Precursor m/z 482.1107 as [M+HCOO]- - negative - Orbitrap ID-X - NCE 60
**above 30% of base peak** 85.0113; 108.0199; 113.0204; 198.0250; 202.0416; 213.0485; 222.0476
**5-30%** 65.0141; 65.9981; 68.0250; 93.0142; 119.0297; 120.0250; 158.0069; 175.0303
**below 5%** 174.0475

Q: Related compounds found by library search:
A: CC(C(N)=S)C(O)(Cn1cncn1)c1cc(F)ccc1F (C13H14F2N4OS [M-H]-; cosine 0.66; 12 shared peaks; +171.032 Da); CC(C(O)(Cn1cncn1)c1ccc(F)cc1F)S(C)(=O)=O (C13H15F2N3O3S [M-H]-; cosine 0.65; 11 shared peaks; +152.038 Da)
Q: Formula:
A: C22H17F2N5OS
Q: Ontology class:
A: Phenylpropanes
Q: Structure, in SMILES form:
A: CC(c1nc(-c2ccc(C#N)cc2)cs1)C(O)(Cn1cncn1)c1cc(F)ccc1F
Q: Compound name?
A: Isavuconazole
